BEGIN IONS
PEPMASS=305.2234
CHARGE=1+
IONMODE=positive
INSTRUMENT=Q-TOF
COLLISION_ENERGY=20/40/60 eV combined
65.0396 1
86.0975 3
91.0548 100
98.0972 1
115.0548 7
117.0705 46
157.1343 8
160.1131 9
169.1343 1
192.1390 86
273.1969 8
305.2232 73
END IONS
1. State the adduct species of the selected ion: [M+H]+
2. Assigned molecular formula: C18H28N2O2
3. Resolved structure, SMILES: C(=O)(CN(C)C(COC)Cc1ccccc1)NC1CCCC1
4. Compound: N-cyclopentyl-2-[(1-methoxy-3-phenylpropan-2-yl)(methyl)amino]acetamide
